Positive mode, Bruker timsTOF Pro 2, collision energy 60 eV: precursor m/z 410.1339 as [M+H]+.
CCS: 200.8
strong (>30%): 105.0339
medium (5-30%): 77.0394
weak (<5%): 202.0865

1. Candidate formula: C22H20FN3O2S
2. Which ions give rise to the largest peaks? 105.0339 C7H5O+
3. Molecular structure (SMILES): O=C(Nc1ncc(Cc2ccc(F)cc2)s1)C1CCCN1C(=O)c1ccccc1
